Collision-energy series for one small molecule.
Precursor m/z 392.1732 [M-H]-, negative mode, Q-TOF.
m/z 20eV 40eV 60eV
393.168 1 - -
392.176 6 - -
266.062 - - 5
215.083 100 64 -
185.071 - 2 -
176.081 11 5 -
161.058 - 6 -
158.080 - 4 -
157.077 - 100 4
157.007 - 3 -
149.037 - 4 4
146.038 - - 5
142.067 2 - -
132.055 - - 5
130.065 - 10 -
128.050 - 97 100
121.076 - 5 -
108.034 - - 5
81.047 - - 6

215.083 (C12H11N2O2-) dominates at low energy and 128.050 (C9H6N-) at high energy.
Fragments: 215.083 C12H11N2O2-, 157.077 C10H9N2-, 128.050 C9H6N-
Formula: C21H23N5O3
Smiles: CCN1C(=O)COC(C(=O)NCc2cnc3ccccc3c2)C1c1cnn(C)c1
